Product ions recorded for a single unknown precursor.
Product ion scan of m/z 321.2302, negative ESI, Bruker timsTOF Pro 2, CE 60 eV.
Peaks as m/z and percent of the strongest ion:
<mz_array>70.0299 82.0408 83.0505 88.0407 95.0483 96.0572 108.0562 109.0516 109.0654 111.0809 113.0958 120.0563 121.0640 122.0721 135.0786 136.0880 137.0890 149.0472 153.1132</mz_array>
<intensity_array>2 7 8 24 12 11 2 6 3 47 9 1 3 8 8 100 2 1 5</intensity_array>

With [M-H]- as the ion type, we get M = 321.2302 + 1.0073 = 322.2375.
With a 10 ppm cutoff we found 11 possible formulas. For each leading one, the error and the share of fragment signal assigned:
C17H30N4O2 +1.9 ppm, 99%
C15H35N2O3P -3.3 ppm, 87%
C16H35ClN2O2 -3.8 ppm, 52%
C10H27FN10O +6.6 ppm, 55%
C12H28F2N8 -9.4 ppm, 45%
m/z 153.1132: C7H13N4- (C17H30N4O2); unassigned (C15H35N2O3P).
Fragment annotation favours C17H30N4O2, with a +1.9 ppm error and RDBE of 5.
Explained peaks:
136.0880 C7H10N3-, loss of C10H19NO2
122.0721 C6H8N3-, loss of C11H21NO2
113.0958 C7H13O-, loss of C10H16N4O
111.0809 C7H11O-, loss of C10H18N4O
96.0572 C4H6N3-, loss of C13H23NO2
95.0483 C6H7O-, loss of C11H22N4O
88.0407 C3H6NO2-, loss of C14H23N3
Each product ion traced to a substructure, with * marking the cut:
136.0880 *C(c1nnc(C)[nH]1)C(C)C
113.0958 *OC1CCCCCC1
111.0809 *OC1CCCCCC1
96.0572 *C(*)c1nnc(C)[nH]1
Best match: Cc1nnc(C(NC(=O)C(C)OC2CCCCCC2)C(C)C)[nH]1 [C17H30N4O2]
Without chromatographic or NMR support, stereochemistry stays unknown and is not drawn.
